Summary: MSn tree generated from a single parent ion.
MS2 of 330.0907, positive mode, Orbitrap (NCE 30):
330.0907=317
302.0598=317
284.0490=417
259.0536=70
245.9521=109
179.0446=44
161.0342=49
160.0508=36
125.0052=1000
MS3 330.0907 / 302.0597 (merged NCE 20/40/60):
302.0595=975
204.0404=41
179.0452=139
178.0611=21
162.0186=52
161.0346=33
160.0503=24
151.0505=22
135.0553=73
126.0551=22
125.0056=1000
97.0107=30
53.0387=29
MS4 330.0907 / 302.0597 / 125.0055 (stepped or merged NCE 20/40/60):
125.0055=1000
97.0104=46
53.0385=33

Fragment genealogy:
C16H16N3O3S+, minus C2H4 gives C14H12N3O3S+, minus C8H7N3O2 gives C6H5OS+
Question: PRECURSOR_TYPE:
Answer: [M+H]+
Question: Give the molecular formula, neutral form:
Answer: C16H15N3O3S
Question: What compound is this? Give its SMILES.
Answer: CCOC(=O)c1cnn2ccc(NC(=O)c3cc(C)cs3)cc12
